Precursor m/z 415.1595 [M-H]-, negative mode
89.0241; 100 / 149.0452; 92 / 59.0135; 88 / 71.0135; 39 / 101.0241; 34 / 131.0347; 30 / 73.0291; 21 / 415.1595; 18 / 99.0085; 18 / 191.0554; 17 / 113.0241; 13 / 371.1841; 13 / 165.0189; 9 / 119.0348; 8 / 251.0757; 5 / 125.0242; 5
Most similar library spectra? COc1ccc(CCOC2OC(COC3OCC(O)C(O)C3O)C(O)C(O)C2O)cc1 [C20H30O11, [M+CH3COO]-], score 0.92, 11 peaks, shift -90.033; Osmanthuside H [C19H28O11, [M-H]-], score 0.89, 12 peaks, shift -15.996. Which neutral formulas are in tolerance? C13H21FN10O5 (-3.0 ppm), C19H28O10 (-3.5 ppm), C17H29N4O4PS (+5.0 ppm); 74 CHNOPSFCl formulas within 5 ppm. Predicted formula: C19H28O10. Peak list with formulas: 149.0452 C5H9O5-, 101.0241 C4H5O3-, 89.0241 C3H5O3-, 71.0135 C3H3O2-, 59.0135 C2H3O2-. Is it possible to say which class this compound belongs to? Organic oxygen compounds > Organooxygen compounds > Carbohydrates and carbohydrate conjugates. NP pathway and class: Shikimates and Phenylpropanoids; Phenylethanoids (C6-C2); Phenylethanoids. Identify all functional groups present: alcohol, glycoside, benzene ring. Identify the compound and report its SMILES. OCC1(O)COC(OCC2OC(OCCc3ccccc3)C(O)C(O)C2O)C1O. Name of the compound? Icariside D1. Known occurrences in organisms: Atractylodes lancea, Atractylodes japonica and 1 more. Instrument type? Orbitrap ID-X. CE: stepped or merged NCE 20/30/60.
